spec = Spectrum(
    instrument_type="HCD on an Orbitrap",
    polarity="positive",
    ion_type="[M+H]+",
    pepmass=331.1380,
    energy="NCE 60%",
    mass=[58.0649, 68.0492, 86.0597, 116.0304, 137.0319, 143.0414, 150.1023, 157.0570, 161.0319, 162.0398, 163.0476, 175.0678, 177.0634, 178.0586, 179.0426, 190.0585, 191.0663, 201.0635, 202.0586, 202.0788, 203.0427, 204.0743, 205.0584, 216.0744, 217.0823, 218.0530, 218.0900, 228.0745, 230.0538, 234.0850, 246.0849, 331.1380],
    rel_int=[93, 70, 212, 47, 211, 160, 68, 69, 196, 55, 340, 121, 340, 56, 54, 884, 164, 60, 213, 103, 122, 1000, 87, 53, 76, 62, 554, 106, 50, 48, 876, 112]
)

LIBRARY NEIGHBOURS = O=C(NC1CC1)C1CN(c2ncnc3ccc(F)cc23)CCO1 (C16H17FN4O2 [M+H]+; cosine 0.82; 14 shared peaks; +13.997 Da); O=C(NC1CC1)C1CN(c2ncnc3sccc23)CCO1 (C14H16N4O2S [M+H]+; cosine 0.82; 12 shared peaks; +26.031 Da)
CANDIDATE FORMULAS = C14H17F3N4O2 (+1.1 ppm), C10H27N4O2PS2 (-1.8 ppm), C16H23FO4S (+1.9 ppm), C12H22N6OS2 (+3.2 ppm), C11H19ClN8O2 (-3.7 ppm); 29 CHNOPSFCl formulas within 5 ppm
FORMULA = C14H17F3N4O2
SMILES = Cc1nc(N2CCOC(C(=O)NC3CC3)C2)cc(C(F)(F)F)n1
